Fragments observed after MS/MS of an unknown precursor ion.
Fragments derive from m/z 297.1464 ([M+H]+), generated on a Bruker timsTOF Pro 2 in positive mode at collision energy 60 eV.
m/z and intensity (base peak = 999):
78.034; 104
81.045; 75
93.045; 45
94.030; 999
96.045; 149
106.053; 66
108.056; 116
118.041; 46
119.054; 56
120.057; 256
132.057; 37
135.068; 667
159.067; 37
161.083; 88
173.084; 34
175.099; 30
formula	C15H16N6O
smiles	O=C(c1cc[nH]c1)N1CCC(Nc2ccc3nccn3n2)C1
